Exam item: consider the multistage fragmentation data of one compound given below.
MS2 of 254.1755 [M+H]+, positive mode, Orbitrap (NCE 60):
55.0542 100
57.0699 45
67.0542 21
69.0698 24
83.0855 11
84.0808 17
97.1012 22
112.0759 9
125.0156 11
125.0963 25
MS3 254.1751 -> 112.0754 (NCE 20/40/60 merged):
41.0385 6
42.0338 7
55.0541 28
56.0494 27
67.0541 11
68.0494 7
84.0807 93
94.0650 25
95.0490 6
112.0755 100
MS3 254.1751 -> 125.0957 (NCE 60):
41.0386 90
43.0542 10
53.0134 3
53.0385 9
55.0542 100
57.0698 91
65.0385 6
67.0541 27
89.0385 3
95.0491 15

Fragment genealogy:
C14H24NO3+ -(C8H14O2)-> C6H10NO+
C14H24NO3+ -(C6H11NO2)-> C8H13O+
Question: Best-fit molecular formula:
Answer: C14H23NO3
Question: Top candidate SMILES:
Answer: CC1(C)C(C(=O)N2CCC(C(=O)O)CC2)C1(C)C
